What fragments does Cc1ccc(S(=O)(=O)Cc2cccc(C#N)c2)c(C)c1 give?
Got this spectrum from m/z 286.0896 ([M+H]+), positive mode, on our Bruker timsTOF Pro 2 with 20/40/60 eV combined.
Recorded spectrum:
mz <- c(153.037, 125.044, 123.028, 119.084, 118.069, 116.050, 105.067, 92.063, 91.054, 90.034, 89.041, 89.036, 77.039, 63.023)
intensity <- c(8, 7, 4, 6, 8, 100, 8, 6, 13, 6, 24, 11, 7, 5)
Collision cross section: 164.7
